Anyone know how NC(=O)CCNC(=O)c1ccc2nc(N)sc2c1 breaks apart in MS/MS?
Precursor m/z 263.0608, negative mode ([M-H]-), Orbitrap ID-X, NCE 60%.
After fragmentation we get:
strong (>30%): 41.9981 124.0222 137.0174 140.0171
medium (5-30%): 122.0066 149.0174 150.0013 150.0251 165.0123 178.0202 192.0233 193.0438
